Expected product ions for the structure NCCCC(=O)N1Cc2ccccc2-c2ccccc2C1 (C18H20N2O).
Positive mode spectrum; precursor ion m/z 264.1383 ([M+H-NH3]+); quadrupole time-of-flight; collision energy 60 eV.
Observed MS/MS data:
strong (>30%): 178.0785
medium (5-30%): 177.0718
weak (<5%): 128.0625 151.0514 176.0634
